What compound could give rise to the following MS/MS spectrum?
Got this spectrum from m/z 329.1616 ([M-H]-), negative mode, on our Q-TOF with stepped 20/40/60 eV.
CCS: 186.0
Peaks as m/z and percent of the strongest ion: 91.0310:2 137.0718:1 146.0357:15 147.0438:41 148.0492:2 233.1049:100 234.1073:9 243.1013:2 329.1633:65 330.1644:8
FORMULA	C17H22N4O3
SMILES	CC(c1nc(-c2cc(CN3CCOCC3)c[nH]c2=O)no1)C1CC1
NAME	3-[5-(1-cyclopropylethyl)-1,2,4-oxadiazol-3-yl]-5-[(morpholin-4-yl)methyl]-1,2-dihydropyridin-2-one
